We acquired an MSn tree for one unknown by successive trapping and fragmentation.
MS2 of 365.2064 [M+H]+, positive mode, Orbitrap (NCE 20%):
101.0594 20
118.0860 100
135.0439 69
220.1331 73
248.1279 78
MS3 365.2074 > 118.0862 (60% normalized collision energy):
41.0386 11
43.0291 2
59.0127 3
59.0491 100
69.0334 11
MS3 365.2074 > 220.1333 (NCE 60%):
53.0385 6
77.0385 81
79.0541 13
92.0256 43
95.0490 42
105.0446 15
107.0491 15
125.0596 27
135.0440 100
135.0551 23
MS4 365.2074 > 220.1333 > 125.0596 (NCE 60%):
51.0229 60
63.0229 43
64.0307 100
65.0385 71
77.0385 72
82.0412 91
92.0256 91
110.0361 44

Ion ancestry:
C19H29N2O5+ -(C14H17NO3)-> C5H12NO2+
C19H29N2O5+ -(C6H11NO3)-> C13H18NO2+ -(C6H9N)-> C7H9O2+
Question: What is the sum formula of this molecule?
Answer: C19H28N2O5
Question: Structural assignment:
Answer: COC(=O)CCCNC(=O)C(CC(C)C)NC(=O)c1ccc(OC)cc1
